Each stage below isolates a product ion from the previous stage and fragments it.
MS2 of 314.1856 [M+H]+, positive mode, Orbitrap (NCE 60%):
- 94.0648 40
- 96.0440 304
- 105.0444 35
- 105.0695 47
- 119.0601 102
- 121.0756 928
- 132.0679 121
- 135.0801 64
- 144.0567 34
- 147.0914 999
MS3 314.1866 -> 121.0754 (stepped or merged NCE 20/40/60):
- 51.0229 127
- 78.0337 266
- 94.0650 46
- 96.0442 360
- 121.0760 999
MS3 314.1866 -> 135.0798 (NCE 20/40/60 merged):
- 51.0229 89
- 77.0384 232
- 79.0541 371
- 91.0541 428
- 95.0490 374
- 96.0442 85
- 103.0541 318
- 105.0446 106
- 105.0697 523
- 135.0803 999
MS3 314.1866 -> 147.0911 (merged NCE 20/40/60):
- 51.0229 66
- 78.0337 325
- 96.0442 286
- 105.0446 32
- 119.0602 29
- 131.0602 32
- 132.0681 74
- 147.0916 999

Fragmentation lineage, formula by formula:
C18H24N3O2+ -(C11H15NO2)-> C7H9N2+
C18H24N3O2+ -(C9H13N3O)-> C9H11O+
C18H24N3O2+ -(C9H13NO2)-> C9H11N2+
formula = C18H23N3O2
name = 1-(4-METHOXYPHENYL)-2-[4-(PYRIDIN-2-YL)PIPERAZIN-1-YL]ETHAN-1-OL
smiles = O(C)c1ccc(C(O)CN2CCN(c3ccccn3)CC2)cc1
